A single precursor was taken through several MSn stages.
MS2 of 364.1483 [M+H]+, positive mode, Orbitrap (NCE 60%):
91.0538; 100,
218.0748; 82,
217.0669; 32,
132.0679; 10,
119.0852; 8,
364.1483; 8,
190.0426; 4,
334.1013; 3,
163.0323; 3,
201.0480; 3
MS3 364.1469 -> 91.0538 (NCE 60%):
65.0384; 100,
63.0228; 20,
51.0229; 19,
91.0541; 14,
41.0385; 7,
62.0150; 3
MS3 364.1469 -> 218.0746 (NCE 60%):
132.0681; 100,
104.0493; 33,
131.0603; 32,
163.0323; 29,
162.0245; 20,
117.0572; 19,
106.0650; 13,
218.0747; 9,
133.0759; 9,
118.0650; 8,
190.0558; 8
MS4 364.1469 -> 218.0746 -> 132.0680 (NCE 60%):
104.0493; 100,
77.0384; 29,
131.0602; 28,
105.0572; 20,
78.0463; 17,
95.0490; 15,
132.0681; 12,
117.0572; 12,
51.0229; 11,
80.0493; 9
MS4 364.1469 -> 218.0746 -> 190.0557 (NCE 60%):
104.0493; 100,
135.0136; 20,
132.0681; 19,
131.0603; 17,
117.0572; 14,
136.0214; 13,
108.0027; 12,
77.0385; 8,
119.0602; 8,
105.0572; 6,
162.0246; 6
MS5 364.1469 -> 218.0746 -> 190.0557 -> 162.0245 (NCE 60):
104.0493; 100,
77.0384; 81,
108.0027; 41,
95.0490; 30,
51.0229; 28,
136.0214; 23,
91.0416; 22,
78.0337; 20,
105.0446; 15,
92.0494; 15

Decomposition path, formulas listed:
C21H22N3OS+ -(C14H15N3OS)-> C7H7+
C21H22N3OS+ -(C10H10O)-> C11H12N3S+ -(CH2N)-> C10H10N2S+ -(C2H4)-> C8H6N2S+
Question: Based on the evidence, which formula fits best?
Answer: C21H21N3OS
Question: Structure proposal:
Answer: c1c(-c2cccc(NC(=O)C(CC)c3ccccc3)c2)nc2n1CCS2
